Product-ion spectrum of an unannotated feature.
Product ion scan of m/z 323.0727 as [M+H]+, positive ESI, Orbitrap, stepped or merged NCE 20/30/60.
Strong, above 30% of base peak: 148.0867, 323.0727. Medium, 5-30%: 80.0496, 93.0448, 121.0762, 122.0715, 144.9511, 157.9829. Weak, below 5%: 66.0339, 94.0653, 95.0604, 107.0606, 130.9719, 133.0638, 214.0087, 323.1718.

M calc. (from [M+H]+): 323.0727 - 1.0073 = 322.0654 Da
Within 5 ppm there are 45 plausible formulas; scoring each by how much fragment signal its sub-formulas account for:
C14H15ClN4OS -0.3 ppm, 100%
C13H15N4O2PS +0.3 ppm, 100%
C9H12F2N6O3S -1.7 ppm, 88%
C10H16FN4O3PS -3.3 ppm, 100%
C11H16ClFN4O2S -3.8 ppm, 100%
C14H15ClN4OS and C13H15N4O2PS explain the fragments about equally well. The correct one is C14H15ClN4OS (-0.3 ppm, RDBE 9).
Annotated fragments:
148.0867 C8H10N3+, loss of C6H6ClNOS
144.9511 C5H2ClOS+, loss of C9H14N4
122.0715 C6H8N3+, loss of C8H8ClNOS
121.0762 C7H9N2+, loss of C7H7ClN2OS
93.0448 C5H5N2+, loss of C9H11ClN2OS
Rough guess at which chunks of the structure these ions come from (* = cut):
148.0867 *C1CN(c2ccc(C)nn2)C1
144.9511 *C(=O)c1ccc(Cl)s1
93.0448 *c1ccc(C)nn1
In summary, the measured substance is Cc1ccc(N2CC(N(C)C(=O)c3ccc(Cl)s3)C2)nn1, of composition C14H15ClN4OS.
